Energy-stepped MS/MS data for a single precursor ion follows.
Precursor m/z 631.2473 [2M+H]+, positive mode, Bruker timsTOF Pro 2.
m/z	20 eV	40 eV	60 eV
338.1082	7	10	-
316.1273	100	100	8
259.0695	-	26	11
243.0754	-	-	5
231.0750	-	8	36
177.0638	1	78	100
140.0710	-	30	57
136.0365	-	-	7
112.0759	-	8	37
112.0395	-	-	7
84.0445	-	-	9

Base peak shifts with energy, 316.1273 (C14H17F3N3O2+) first, then 177.0638 (C7H8F3N2+) at the top of the ramp.
- Top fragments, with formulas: 316.1273 C14H17F3N3O2+, 177.0638 C7H8F3N2+, 140.0710 C7H10NO2+, 112.0759 C6H10NO+
- Provide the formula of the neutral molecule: C14H16F3N3O2
- Translate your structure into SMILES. C1(C(=O)N(CC(F)(F)F)c2ccccn2)CC(=O)N(CC)C1
